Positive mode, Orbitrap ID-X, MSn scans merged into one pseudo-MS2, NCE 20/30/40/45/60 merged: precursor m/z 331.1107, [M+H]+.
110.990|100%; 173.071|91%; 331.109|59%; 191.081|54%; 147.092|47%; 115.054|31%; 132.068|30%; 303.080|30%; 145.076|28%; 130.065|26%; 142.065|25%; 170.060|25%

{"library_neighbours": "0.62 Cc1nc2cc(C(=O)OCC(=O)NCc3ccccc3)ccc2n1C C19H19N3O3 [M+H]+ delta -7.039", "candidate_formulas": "C17H18N2O3S (-1.2 ppm), C13H22F3O2PS (+1.2 ppm), C14H16F2N2O5 (+2.1 ppm), C11H24Cl2N4OS (-4.1 ppm); 37 CHNOPSFCl formulas within 5 ppm", "formula": "C17H18N2O3S", "fragments": "303.080 C15H15N2O3S+, 191.081 C10H11N2O2+, 173.071 C10H9N2O+, 147.092 C9H11N2+, 145.076 C9H9N2+, 132.068 C8H8N2+, 115.054 C9H7+, 110.990 C5H3OS+", "neutral_losses": "C2H4 (ethylene) to 303.080", "smiles": "CCOC(=O)Nc1ccc2c(c1)CCCN2C(=O)c1cccs1"}
